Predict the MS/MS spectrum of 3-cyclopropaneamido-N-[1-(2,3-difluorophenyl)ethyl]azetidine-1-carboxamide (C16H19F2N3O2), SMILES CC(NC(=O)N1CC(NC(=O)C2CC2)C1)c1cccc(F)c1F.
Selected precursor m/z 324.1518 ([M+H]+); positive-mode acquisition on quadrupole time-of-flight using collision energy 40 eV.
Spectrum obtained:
n,m/z,int,Annotation
1,74.0606,10,C3H8NO+
2,94.0653,10,C6H8N+
3,101.0390,16,C8H5+
4,121.0456,8,
5,124.0763,23,
6,141.0517,88,C8H7F2+
7,141.1028,100,C7H13N2O+
8,167.0820,85,C8H11N2O2+
